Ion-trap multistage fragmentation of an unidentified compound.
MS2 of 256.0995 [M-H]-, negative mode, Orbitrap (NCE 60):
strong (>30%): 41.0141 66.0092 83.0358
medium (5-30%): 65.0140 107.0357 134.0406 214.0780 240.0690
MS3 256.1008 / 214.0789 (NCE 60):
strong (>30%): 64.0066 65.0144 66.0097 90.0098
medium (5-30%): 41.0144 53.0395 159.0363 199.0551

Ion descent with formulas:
C13H11FN5-, minus CH2N2 gives C12H9FN3-
{"formula": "C13H12FN5", "smiles": "CCc1cc(Nc2ccc(F)cc2)n2ncnc2n1", "name": "5-ethyl-N-(4-fluorophenyl)-[1,2,4]triazolo[1,5-a]pyrimidin-7-amine"}
